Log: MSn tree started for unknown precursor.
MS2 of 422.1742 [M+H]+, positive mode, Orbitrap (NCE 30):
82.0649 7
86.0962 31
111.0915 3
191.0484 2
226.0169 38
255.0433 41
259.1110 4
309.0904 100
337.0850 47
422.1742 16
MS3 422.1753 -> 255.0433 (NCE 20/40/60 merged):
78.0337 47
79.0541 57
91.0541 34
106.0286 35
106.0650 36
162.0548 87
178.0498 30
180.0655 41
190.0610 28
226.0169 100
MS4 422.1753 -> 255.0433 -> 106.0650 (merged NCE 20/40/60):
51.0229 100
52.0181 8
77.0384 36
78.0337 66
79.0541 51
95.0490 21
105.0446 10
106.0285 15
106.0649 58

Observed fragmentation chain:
C20H28N3O5S+ -(C10H17NO)-> C10H11N2O4S+ -(C3H3NO4S)-> C7H8N+
Formula: C20H27N3O5S
Smiles: CC1Oc2ccc(S(=O)(=O)N3CCC(C(=O)NC4CCCC4)CC3)cc2NC1=O
